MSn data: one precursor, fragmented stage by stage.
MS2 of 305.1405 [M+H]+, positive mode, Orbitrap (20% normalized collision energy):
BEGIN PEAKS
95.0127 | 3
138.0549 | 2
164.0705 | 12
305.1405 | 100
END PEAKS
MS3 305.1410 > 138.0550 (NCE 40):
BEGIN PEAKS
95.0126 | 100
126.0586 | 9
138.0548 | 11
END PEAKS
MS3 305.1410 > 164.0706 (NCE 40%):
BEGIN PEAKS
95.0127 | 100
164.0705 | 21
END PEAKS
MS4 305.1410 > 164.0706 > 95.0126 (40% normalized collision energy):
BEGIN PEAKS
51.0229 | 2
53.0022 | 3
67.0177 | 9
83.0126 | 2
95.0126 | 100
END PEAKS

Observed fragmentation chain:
C15H18FN4O2+ -(C8H10FN3)-> C7H8NO2+
C15H18FN4O2+ -(C6H8FN3)-> C9H10NO2+ -(C4H7N)-> C5H3O2+
- Molecular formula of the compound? C15H17FN4O2
- Proposed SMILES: C(=O)(c1ccco1)N1CCN(c2ncnc(CC)c2F)CC1
